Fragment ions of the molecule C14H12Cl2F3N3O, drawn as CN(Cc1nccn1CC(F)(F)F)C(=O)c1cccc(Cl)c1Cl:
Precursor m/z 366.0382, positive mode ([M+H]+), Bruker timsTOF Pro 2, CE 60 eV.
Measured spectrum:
Mass         Rel. Int.    annotation
--------------------------------------
74.0165      0.029
108.9849     0.249
113.0518     0.023
144.9616     1.000
163.0486     0.602        C6H6F3N2+
172.9594     0.991
